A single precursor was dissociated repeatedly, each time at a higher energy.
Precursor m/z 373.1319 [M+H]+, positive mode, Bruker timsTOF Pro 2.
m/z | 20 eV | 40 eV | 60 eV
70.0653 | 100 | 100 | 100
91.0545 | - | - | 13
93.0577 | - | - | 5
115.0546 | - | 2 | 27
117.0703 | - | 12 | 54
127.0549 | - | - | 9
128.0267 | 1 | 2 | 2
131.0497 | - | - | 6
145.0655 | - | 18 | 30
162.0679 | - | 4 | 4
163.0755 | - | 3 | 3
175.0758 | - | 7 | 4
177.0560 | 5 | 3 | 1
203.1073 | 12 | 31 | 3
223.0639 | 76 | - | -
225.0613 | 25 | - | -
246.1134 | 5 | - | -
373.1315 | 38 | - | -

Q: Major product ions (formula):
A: 223.0639 C11H12ClN2O+, 203.1073 C13H15O2+, 145.0655 C10H9O+, 117.0703 C9H9+, 115.0546 C9H7+, 91.0545 C7H7+, 70.0653 C4H8N+
Q: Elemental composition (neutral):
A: C20H21ClN2O3
Q: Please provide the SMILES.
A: Clc1cccc(NC(=O)N2CCCC2c2ccc3c(c2)OCCCO3)c1
